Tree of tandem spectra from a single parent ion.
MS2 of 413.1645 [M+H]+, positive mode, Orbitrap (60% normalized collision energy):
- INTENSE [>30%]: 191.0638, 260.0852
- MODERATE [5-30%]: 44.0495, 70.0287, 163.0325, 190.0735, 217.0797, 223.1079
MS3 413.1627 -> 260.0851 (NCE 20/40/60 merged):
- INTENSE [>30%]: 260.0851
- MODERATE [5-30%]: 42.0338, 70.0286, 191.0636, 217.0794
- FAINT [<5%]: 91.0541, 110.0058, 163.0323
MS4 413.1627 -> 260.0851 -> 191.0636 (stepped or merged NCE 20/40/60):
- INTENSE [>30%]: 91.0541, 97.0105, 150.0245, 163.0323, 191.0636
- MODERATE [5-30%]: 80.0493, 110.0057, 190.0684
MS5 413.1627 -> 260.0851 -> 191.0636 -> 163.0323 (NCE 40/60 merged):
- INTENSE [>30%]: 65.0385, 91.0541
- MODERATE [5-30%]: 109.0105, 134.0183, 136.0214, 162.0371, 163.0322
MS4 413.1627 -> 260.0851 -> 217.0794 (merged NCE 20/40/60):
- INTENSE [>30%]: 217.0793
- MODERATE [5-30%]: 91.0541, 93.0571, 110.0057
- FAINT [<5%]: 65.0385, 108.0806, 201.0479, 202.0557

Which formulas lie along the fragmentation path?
C21H25N4O3S+ -(C8H11NO2)-> C13H14N3OS+ -(C3H3NO)-> C10H11N2S+ -(C2H4)-> C8H7N2S+
C21H25N4O3S+ -(C8H11NO2)-> C13H14N3OS+ -(CHNO)-> C12H13N2S+
{"formula": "C21H24N4O3S", "smiles": "COc1cccc(NC(=O)NCCn2nc(-c3ccsc3)cc2C2CC2)c1OC"}
